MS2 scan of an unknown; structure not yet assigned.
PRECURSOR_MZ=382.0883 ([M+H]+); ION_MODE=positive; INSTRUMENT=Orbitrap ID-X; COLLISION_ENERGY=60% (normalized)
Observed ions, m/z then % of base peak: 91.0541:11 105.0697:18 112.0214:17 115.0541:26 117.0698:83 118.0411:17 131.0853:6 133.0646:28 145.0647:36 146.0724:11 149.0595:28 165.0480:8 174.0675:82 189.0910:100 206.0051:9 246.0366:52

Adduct [M+H]+ -> M = 382.0883 - 1.0073 = 381.0810 Da
The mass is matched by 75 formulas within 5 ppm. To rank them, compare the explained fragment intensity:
C11H20ClN7O2S2 +0.5 ppm, 100%
C13H17F2N3O6S +1.1 ppm, 100%
C16H19N3O4S2 -1.8 ppm, 100%
C14H13F2N7O2S -2.4 ppm, 100%
C15H15N3O9 +0.5 ppm, 95%
Candidate C16H19N3O4S2 preferred (-1.8 ppm, RDBE 9); candidates such as C11H20ClN7O2S2 achieve the same coverage only with more heteroatom kinds.
Interpreting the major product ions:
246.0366 C8H12N3O2S2+, loss of C8H8O2
189.0910 C12H13O2+, loss of C4H7N3O2S2
174.0675 C11H10O2+, loss of C5H10N3O2S2
145.0647 C10H9O+, loss of C6H11N3O3S2
117.0698 C9H9+, loss of C7H11N3O4S2
Explained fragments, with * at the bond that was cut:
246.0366 *C1CCCN1c1nc(C)c(S(N)(=O)=O)s1
189.0910 *CCCC(*)c1ccc2c(c1)OCCO2
174.0675 *CCC(*)c1ccc2c(c1)OCCO2
What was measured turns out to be Cc1nc(N2CCCC2c2ccc3c(c2)OCCO3)sc1S(N)(=O)=O, i.e. C16H19N3O4S2.
